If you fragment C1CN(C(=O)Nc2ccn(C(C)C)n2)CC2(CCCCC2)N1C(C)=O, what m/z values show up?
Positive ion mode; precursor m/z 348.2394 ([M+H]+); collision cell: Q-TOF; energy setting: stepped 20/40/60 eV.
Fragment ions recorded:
197.165  1.00 (C11H21N2O+) / 348.240  0.72 (C18H30N5O2+) / 110.035  0.56 (C4H4N3O+) / 86.061  0.48 (C4H8NO+) / 152.083  0.40 (C7H10N3O+) / 99.056  0.19 (C4H7N2O+) / 126.103  0.14 (C6H12N3+) / 181.135  0.13 (C10H17N2O+)
